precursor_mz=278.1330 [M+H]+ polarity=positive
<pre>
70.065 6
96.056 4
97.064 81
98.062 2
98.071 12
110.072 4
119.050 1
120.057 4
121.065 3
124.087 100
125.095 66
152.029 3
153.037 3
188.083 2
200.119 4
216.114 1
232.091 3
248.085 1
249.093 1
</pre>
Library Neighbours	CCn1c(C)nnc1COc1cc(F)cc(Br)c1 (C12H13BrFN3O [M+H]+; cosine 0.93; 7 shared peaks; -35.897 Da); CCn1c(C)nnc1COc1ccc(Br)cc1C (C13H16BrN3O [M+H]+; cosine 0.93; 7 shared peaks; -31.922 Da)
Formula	C14H19N3OS
Rdbe	7
Groups	thioether; benzene ring
Smiles	CCSc1ccccc1OCc1nnc(C)n1CC
Instrument	Bruker timsTOF Pro 2
Collision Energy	40 eV
Ccs	163.5
